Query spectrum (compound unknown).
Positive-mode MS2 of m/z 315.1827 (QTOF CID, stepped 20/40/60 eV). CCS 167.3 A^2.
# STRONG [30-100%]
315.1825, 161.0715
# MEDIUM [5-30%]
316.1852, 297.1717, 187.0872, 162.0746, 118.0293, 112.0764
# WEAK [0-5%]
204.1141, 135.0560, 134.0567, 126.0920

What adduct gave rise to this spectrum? [M+H]+
What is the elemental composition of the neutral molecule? C17H22N4O2
Structure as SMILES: O=C1CCC(N2CCN(c3nccc4occc34)CC2)CCN1
